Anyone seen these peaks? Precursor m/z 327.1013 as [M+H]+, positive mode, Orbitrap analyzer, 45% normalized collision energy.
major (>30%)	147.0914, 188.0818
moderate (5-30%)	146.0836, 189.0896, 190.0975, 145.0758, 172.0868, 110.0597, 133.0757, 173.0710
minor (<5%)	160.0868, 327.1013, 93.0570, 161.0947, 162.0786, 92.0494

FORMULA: C17H15ClN4O
FRAGMENTS: 188.0818 C10H10N3O+; 147.0914 C9H11N2+; 146.0836 C9H10N2+
SMILES: Cc1ccc2nc(C)c(C(=O)NN=Cc3cccc(Cl)c3)n2c1
